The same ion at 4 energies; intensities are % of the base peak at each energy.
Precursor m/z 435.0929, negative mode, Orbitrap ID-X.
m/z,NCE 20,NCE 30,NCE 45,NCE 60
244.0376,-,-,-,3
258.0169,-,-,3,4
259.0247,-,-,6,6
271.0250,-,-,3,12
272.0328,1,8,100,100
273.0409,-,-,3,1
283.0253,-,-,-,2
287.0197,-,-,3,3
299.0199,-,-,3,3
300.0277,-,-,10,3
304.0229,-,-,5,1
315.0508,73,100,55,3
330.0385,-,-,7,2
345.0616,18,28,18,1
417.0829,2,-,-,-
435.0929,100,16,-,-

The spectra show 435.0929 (C20H19O11-) as the strongest signal at low energy, with 272.0328 (C14H8O6-) taking its place at high energy.
1. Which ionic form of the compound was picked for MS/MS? [M-H]-
2. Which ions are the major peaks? 345.0616 C17H13O8-, 315.0508 C16H11O7-, 300.0277 C15H8O7-, 272.0328 C14H8O6-, 271.0250 C14H7O6-
3. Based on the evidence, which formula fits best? C20H20O11
4. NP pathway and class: Shikimates and Phenylpropanoids / Xanthones
5. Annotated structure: COc1cc2c(=O)c3c(O)c(C4OC(CO)C(O)C(O)C4O)c(O)cc3oc2cc1O
6. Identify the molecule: 7-O-Methylmangiferin
